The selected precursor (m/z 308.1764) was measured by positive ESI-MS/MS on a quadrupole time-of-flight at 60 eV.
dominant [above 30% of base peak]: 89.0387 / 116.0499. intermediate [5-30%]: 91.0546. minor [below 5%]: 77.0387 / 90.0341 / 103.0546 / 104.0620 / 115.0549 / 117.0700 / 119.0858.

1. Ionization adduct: [M+H]+
2. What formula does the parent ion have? C19H22N3O+
3. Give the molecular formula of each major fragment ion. 119.0858 C9H11+, 117.0700 C9H9+, 116.0499 C8H6N+, 103.0546 C8H7+, 91.0546 C7H7+, 89.0387 C7H5+, 77.0387 C6H5+
4. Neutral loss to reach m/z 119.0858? C10H11N3O
5. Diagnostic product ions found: 91.0546 = benzyl/tropylium, 77.0387 = phenyl
6. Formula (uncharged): C19H21N3O
7. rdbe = 11
8. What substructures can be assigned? nitrile; urea; benzene ring
9. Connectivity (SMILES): Cc1cccc(CCNC(=O)N(C)Cc2cccc(C#N)c2)c1
